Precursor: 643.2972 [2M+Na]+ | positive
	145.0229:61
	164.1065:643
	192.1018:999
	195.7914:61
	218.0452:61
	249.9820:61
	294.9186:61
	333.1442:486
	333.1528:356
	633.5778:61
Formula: C15H22N2O5
Fragments: 218.0452 C11H8NO4+; 192.1018 C11H14NO2+
Rdbe: 6
Smiles: CCOC1CC(NC(=O)c2oc(C)nc2C)(C(=O)O)C1(C)C
Name: 1-(2,4-dimethyl-1,3-oxazole-5-amido)-3-ethoxy-2,2-dimethylcyclobutane-1-carboxylic acid
Instrument: Bruker timsTOF Pro 2
Collision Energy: 60 eV
Ccs: 258.1
